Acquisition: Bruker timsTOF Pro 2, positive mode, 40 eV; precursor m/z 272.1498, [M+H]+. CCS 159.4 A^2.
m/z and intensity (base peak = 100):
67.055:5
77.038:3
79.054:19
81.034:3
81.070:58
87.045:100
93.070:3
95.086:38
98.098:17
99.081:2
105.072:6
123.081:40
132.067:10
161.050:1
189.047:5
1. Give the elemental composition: C13H21NO5
2. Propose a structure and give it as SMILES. O=C(O)CC1(NC(=O)C2COCCO2)CCCCC1
3. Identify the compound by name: 2-[1-(1,4-dioxane-2-amido)cyclohexyl]acetic acid
